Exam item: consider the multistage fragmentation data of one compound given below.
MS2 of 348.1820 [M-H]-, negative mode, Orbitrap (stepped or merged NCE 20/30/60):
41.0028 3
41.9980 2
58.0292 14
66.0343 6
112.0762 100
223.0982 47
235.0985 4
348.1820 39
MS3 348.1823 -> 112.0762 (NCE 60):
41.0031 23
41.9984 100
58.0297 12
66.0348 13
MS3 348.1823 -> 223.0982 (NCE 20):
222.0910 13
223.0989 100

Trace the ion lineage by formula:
C20H22N5O- -(C14H12N4)-> C6H10NO-
C20H22N5O- -(C7H11NO)-> C13H11N4-
Which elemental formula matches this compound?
C20H23N5O
Tentative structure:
Cc1ccc(-c2nc3cnccn3c2NCCC(=O)NCC2CC2)cc1
Structure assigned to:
N-(CYCLOPROPYLMETHYL)-3-{[2-(4-METHYLPHENYL)IMIDAZO[1,2-A]PYRAZIN-3-YL]AMINO}PROPANAMIDE
